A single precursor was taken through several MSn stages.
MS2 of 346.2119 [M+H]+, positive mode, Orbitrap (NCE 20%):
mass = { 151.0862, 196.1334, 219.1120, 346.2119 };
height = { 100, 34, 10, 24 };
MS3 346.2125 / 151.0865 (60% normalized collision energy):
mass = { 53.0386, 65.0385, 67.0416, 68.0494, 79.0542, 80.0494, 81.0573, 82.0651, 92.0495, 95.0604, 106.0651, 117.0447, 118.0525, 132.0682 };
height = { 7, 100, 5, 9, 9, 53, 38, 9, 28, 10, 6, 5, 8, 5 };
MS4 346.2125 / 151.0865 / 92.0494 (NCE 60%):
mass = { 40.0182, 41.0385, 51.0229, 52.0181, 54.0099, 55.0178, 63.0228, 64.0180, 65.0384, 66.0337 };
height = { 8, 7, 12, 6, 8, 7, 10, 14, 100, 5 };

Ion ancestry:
C19H28N3O3+, minus C11H17NO2 gives C8H11N2O+, minus C2H5NO gives C6H6N+
Which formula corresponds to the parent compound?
C19H27N3O3
Translate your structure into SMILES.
Cc1cnc2c(c1)N(C(=O)CC(C)NC(=O)C1CCCCC1)CCO2
